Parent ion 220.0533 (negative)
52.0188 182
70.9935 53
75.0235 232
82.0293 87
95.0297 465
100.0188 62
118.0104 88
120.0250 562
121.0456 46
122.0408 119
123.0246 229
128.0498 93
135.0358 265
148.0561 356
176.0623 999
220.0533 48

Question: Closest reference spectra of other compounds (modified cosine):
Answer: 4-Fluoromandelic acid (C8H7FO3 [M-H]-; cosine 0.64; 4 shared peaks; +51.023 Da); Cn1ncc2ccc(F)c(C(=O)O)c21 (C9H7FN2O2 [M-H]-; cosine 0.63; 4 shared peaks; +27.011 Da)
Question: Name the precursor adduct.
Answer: [M-H]-
Question: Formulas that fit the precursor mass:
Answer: C11H12NO2P (+0.1 ppm), C12H12ClNO (-0.7 ppm), C5H11F4N3S (-1.8 ppm), C10H8FN3O2 (+2.4 ppm), C7H9F2N3O3 (-2.8 ppm)
Question: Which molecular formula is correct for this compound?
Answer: C10H8FN3O2
Question: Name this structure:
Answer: 1-(3-fluorobenzyl)-1H-1,2,3-triazole-4-carboxylic acid
Question: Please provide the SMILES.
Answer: O=C(O)c1cn(Cc2cccc(F)c2)nn1
Question: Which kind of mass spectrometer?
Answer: Orbitrap ID-X
Question: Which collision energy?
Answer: stepped or merged NCE 15/20/60
